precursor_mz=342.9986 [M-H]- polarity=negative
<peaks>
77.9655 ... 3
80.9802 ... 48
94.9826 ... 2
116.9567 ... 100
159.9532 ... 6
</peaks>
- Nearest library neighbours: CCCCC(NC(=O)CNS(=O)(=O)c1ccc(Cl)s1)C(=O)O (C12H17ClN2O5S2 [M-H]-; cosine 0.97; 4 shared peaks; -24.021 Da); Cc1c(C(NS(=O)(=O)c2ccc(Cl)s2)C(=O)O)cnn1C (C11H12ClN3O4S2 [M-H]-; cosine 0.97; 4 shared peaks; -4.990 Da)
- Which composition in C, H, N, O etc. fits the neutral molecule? C13H13ClN2O3S2
- Name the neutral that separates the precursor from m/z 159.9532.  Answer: C9H10ClNO
- Canonical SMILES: c1cccc(CC(NS(=O)(=O)c2ccc(Cl)s2)C(N)=O)c1
- Which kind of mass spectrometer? Bruker timsTOF Pro 2
- Collision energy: 60 eV
- CCS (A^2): 169.7
